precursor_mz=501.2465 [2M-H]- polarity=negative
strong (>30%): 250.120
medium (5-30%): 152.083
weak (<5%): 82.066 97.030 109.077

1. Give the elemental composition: C12H17N3O3
2. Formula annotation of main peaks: 250.120 C12H16N3O3-, 152.083 C7H10N3O-
3. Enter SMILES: CCCn1nccc1C(=O)NC1CC(C(=O)O)C1
4. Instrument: Bruker timsTOF Pro 2
5. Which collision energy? stepped 20/40/60 eV
6. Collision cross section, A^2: 233.2
